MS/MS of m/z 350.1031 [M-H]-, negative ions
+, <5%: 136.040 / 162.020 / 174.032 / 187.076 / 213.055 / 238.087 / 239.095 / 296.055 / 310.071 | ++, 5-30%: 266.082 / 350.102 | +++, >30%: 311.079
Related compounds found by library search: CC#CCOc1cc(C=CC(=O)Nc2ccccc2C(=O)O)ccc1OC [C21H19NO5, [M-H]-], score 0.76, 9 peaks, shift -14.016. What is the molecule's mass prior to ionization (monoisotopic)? 351.1107. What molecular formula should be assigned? C20H17NO5. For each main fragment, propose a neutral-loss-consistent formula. 311.079 C17H13NO5-; 266.082 C16H12NO3-; 238.087 C15H12NO2-. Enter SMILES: C#CCOc1ccc(C=CC(=O)Nc2ccccc2C(=O)O)cc1OC. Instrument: Orbitrap ID-X. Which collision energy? 20% (normalized).
